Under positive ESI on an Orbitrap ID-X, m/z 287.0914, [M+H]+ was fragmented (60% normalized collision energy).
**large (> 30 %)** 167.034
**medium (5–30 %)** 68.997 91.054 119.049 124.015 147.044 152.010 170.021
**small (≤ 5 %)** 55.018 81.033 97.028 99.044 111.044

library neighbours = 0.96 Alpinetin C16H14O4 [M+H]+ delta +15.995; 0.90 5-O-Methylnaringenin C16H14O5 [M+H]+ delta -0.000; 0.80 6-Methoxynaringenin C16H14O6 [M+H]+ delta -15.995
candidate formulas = C16H14O5 (0.0 ppm), C10H15N4O4P (+3.6 ppm), C13H15FO6 (-4.0 ppm), C11H23ClO2S2 (+4.6 ppm); 22 CHNOPSFCl formulas within 5 ppm
formula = C16H14O5
fragments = 167.034 C8H7O4+; 124.015 C6H4O3+; 119.049 C8H7O+
np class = Shikimates and Phenylpropanoids; Flavonoids; Chalcones
name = Helichrysetin
smiles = COc1cc(O)cc(O)c1C(=O)C=Cc1ccc(O)cc1
main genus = Alpinia
